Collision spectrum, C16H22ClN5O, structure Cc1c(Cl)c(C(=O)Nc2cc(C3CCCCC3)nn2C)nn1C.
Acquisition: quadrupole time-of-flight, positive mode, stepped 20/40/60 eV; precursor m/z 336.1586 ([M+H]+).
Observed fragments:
mz,norm. int.,Ion
124.0513,11.1,C5H6N3O+
131.0376,25.7,C5H8ClN2+
157.0169,64.3,C6H6ClN2O+
206.1296,20.1,C11H16N3O+
254.0814,4.6,C10H13ClN5O+
336.1609,100.0,C16H23ClN5O+
